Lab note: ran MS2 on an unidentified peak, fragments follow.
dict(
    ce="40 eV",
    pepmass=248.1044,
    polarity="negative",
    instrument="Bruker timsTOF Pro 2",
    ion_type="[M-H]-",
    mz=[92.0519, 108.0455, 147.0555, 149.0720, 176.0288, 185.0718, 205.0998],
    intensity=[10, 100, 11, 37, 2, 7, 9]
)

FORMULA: C12H15N3O3
SMILES: O=C(N)C1CCCN1C(=O)c1cc(C)nc(O)c1
